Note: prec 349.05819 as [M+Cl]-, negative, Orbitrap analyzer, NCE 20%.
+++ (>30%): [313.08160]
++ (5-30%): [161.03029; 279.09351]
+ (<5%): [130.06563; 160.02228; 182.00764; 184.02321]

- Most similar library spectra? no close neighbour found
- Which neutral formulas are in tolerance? C17H15FN2OS (-0.4 ppm), C11H15ClN6O3 (-2.0 ppm), C13H18ClF3O3 (-2.8 ppm); 31 CHNOPSFCl formulas within 5 ppm
- Which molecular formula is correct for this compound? C17H15FN2OS
- Calculated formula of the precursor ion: C17H15ClFN2OS-
- Interpreted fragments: 313.08160 C17H14FN2OS-; 161.03029 C9H7NS-; 130.06563 C9H8N-
- Identify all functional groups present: amide; thioether; benzene ring; indole; aryl fluoride
- Give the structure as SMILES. Cc1[nH]c2ccccc2c1SCC(=O)Nc1ccc(F)cc1
